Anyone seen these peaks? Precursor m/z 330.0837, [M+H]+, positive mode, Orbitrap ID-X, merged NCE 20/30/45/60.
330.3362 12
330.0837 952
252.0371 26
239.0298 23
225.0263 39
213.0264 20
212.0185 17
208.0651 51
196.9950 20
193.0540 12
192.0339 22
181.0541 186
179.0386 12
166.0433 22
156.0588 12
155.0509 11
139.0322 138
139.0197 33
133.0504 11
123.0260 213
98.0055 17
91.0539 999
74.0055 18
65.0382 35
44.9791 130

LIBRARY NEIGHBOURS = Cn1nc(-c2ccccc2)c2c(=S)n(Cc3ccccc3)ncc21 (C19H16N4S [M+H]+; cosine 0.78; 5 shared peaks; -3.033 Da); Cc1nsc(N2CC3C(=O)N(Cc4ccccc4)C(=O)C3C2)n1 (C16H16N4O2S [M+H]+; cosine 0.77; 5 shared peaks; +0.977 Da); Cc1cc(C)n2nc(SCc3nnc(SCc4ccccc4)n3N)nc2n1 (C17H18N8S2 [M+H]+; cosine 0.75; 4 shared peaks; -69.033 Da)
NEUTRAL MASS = 329.0769
FORMULA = C15H15N5S2
FRAGMENTS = 208.0651 C8H10N5S+; 139.0322 C6H7N2S+; 123.0260 C7H7S+; 91.0539 C7H7+; 44.9791 CHS+
SMILES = CSc1nc(C)cc(-n2cnc(SCc3ccccc3)n2)n1
NAME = 4-[3-(benzylsulfanyl)-1H-1,2,4-triazol-1-yl]-6-methyl-2-(methylsulfanyl)pyrimidine
